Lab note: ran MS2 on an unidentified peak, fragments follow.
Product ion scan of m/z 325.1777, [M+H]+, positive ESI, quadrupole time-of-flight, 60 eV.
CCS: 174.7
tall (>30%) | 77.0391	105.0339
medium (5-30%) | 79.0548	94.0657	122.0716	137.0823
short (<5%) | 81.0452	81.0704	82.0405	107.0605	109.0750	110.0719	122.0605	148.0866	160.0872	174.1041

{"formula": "C17H20N6O", "smiles": "N#CCCCn1nnc(C2(NC(=O)c3ccccc3)CCCC2)n1", "name": "N-{1-[2-(3-cyanopropyl)-2H-1,2,3,4-tetrazol-5-yl]cyclopentyl}benzamide"}
